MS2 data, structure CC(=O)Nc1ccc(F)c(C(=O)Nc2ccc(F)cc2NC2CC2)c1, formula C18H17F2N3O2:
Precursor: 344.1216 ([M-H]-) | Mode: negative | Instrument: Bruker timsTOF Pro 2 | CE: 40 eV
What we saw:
> 132.0455: 1.00 <C8H6NO->
> 152.0518: 0.59 <C8H7FNO->
> 150.0237: 0.51 <C7H3FN2O->
> 110.0414: 0.41 <C6H5FN->
> 135.0367: 0.26 <C7H4FN2->
> 163.0315: 0.25 <C8H4FN2O->
> 191.0625: 0.25 <C10H8FN2O->
> 90.0348: 0.12 <C6H4N->
> 82.0300: 0.10
> 136.0208: 0.05 <C7H3FNO->
> 148.0442: 0.04 <C8H5FN2->
> 163.0671: 0.03 <C9H8FN2->
Collision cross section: 185.4
